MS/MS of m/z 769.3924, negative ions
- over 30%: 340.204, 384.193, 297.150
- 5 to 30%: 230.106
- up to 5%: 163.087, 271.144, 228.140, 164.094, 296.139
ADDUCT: [2M-H]-
NEUTRAL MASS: 385.2002
FORMULA: C21H27N3O4
FRAGMENTS: 384.193 C21H26N3O4-, 340.204 C20H26N3O2-, 163.087 C9H11N2O-
SMILES: C12CCCC1(c1nc(C(C)C)no1)CN(C(C(=O)O)c1cccc(OC)c1)C2
INSTRUMENT: Bruker timsTOF Pro 2
COLLISION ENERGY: 20/40/60 eV combined
CCS: 286.5
